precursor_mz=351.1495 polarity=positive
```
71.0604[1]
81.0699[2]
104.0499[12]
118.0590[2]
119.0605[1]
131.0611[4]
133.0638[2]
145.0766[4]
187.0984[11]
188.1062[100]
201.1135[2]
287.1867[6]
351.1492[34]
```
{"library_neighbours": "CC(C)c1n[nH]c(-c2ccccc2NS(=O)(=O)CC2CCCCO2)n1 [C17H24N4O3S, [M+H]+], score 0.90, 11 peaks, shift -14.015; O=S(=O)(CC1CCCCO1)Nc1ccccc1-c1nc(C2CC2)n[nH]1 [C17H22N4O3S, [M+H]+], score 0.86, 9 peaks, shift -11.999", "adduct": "[M+H]+", "candidate_formulas": "C16H22N4O3S (+2.7 ppm), C15H24ClF5O (-3.9 ppm), C16H22F4N2S (-5.0 ppm); 70 CHNOPSFCl formulas within 10 ppm", "formula": "C16H22N4O3S", "fragments": "187.0984 C10H11N4+", "smiles": "CCc1n[nH]c(-c2ccccc2NS(=O)(=O)CC2CCCCO2)n1", "instrument": "Bruker timsTOF Pro 2", "collision_energy": "20/40/60 eV combined", "ccs": "180.5"}
